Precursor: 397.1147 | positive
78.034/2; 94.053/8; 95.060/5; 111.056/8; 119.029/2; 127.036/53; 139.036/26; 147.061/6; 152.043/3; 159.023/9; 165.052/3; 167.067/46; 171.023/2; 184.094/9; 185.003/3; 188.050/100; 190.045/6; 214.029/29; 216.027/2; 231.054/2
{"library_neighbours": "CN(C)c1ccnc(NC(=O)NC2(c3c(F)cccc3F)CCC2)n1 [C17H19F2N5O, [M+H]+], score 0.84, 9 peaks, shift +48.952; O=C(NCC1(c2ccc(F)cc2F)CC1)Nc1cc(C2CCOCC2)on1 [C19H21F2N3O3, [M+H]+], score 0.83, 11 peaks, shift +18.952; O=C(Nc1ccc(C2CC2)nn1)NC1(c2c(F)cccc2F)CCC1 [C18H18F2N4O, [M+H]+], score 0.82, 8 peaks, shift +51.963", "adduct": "[M+H]+", "formula": "C17H18F2N4O3S", "precursor_ion": "C17H19F2N4O3S+", "smiles": "CNS(=O)(=O)c1ccc(NC(=O)NCC2(c3ccc(F)cc3F)CC2)nc1", "instrument": "Bruker timsTOF Pro 2", "collision_energy": "40 eV", "ccs": "193.0"}
